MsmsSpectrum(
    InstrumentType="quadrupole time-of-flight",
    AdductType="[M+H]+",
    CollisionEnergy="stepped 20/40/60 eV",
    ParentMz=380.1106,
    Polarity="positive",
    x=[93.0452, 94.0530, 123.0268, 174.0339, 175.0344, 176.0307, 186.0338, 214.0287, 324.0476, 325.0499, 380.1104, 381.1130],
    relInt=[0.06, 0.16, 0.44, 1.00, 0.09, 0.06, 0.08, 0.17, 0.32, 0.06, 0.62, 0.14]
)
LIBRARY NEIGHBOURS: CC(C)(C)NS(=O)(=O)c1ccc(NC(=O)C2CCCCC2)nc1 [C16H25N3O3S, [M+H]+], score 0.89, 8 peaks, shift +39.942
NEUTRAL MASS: 379.1024
FORMULA: C17H21N3O3S2
FRAGMENTS: 324.0476 C13H14N3O3S2+, 123.0268 C7H7S+, 94.0530 C5H6N2+, 93.0452 C5H5N2+
SMILES: CC(C)(C)NS(=O)(=O)c1ccc(NC(=O)CSc2ccccc2)nc1
NAME: N-[5-(tert-butylsulfamoyl)pyridin-2-yl]-2-(phenylsulfanyl)acetamide
